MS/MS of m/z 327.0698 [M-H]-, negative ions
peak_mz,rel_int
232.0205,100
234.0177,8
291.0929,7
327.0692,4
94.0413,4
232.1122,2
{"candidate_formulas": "C8H14F2N6O4S (+1.7 ppm), C6H16F4N6OS2 (+2.3 ppm), C13H17ClN4O2S (+3.1 ppm), C12H18F2O6S (-6.5 ppm), C22H8N4 (+6.6 ppm); 88 CHNOPSFCl formulas within 10 ppm", "formula": "C13H17ClN4O2S", "precursor_ion": "C13H16ClN4O2S-", "smiles": "CC(C)c1ccc(Cl)c(S(=O)(=O)NC(C)c2nc[nH]n2)c1", "instrument": "Bruker timsTOF Pro 2", "collision_energy": "20 eV", "ccs": "170.4"}
